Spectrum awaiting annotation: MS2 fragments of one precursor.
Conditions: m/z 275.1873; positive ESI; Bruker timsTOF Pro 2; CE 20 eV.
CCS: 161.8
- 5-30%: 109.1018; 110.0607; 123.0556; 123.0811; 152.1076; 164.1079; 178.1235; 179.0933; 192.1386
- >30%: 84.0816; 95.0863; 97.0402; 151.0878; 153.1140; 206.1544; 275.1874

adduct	[M+H]+
formula	C15H22N4O
smiles	O=C(C(C1CC1)C1CC1)N1CCC(n2ccnn2)CC1
name	2,2-dicyclopropyl-1-[4-(1H-1,2,3-triazol-1-yl)piperidin-1-yl]ethan-1-one
